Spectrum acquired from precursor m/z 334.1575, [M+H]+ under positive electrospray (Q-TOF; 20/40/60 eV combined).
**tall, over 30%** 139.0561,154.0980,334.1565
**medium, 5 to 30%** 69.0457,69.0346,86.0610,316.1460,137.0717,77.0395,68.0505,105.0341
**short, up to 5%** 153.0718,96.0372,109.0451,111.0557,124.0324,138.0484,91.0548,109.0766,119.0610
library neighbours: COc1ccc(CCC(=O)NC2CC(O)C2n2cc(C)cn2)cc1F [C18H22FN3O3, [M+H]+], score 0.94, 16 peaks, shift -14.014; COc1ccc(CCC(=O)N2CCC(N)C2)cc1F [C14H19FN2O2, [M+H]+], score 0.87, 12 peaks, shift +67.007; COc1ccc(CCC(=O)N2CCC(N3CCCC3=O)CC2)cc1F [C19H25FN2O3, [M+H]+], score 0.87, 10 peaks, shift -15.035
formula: C17H20FN3O3
fragments: 154.0980 C7H12N3O+; 139.0561 C8H8FO+; 86.0610 C4H8NO+; 69.0457 C3H5N2+; 69.0346 C4H5O+
diagnostic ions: 109.0451 = fluorobenzyl
smiles: COc1ccc(CCC(=O)NC2CC(O)C2n2cccn2)cc1F
